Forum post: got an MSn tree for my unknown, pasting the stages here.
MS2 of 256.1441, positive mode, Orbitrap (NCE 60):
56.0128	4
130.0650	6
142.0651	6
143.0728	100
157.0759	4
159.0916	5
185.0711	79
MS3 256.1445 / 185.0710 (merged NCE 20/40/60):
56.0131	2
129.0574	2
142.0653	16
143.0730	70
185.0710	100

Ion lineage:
C15H18N3O+, minus C4H9N gives C11H9N2O+
{"adduct": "[M+H]+", "formula": "C15H17N3O", "smiles": "O=C(NCc1ccc2ncccc2c1)NCC1CC1"}
